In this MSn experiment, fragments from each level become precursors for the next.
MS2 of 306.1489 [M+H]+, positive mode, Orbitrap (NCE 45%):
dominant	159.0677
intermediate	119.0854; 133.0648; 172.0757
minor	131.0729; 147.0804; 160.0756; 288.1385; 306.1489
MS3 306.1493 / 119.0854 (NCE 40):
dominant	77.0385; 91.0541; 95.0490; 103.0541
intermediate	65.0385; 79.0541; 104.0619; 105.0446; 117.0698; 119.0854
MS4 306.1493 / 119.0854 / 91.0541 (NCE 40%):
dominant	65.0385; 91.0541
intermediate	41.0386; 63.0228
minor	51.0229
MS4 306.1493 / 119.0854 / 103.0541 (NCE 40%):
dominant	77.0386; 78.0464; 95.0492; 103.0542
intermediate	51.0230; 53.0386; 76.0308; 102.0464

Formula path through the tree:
C20H20NO2+, minus C11H9NO2 gives C9H11+, minus C2H4 gives C7H7+
C20H20NO2+, minus C11H9NO2 gives C9H11+, minus CH4 gives C8H7+
{"formula": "C20H19NO2", "smiles": "C(Oc1cccc2ccc(C)nc12)C(=O)c1ccc(C)c(C)c1", "name": "1-(3,4-dimethylphenyl)-2-[(2-methyl-8-quinolinyl)oxy]ethanone"}
